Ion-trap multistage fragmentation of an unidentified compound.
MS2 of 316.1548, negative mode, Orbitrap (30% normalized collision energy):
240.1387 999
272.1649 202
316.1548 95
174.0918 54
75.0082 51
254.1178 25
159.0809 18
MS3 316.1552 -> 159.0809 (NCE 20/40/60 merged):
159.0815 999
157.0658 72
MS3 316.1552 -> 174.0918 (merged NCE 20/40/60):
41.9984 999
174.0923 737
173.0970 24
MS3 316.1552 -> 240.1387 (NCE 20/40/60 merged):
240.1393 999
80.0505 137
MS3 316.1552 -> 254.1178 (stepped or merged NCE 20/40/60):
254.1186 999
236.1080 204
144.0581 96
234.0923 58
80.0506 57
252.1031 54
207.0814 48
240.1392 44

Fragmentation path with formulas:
C18H22NO4- -(C7H11NO3)-> C11H11O-
C18H22NO4- -(C7H10O3)-> C11H12NO-
C18H22NO4- -(C2H4O3)-> C16H18NO-
C18H22NO4- -(C2H6O2)-> C16H16NO2-
{"adduct": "[M-H]-", "formula": "C18H23NO4", "smiles": "COCC1(C(=O)O)CCN(C(=O)c2ccc3c(c2)CCCC3)C1"}
